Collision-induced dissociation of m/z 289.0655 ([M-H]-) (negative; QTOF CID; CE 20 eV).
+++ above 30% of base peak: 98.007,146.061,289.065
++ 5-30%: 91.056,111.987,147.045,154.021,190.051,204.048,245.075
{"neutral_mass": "290.0725", "precursor_ion": "C14H13N2O3S-", "formula": "C14H14N2O3S", "rdbe": "9", "smiles": "Cc1ncc(C(=O)NC(Cc2ccccc2)C(=O)O)s1"}
